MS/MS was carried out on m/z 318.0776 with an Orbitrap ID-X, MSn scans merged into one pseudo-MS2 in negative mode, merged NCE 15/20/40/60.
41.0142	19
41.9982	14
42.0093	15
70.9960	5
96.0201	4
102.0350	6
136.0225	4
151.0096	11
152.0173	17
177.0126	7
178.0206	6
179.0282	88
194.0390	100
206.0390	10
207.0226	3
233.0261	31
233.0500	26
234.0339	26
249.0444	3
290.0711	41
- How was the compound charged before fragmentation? [M-H]-
- Candidate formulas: C12H13N7O2S (-0.8 ppm), C12H19ClN3O3P (-1.2 ppm), C17H18FNS2 (-5.0 ppm); 30 CHNOPSFCl formulas within 5 ppm
- what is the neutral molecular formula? C12H13N7O2S
- Major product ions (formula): 234.0339 C10H8N3O2S-, 152.0173 C7H6NOS-, 41.0142 CHN2-
- Structural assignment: n1oc(CNC(=O)c2c(-n3cnnn3)sc(C)c2C)nc1C
